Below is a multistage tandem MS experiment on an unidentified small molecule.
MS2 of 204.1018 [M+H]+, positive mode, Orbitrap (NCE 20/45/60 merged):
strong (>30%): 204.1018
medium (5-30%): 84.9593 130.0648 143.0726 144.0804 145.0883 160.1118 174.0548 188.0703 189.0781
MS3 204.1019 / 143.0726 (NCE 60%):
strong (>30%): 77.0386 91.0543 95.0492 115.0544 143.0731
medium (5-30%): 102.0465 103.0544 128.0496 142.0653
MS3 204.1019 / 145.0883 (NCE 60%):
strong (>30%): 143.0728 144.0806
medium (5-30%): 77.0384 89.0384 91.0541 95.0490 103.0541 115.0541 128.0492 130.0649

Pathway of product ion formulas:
C12H14NO2+, minus C2H5O2 gives C10H9N+
C12H14NO2+, minus C2H3O2 gives C10H11N+
{"formula": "C12H13NO2", "smiles": "c1cc(CC)c2[nH]cc(CC(=O)O)c2c1"}
